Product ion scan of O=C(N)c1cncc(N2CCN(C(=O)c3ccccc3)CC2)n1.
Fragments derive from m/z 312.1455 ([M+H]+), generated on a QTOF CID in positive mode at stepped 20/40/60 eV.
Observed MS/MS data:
105.034 100
77.039 28
312.147 19
267.125 10
174.091 2
CCS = 173.1
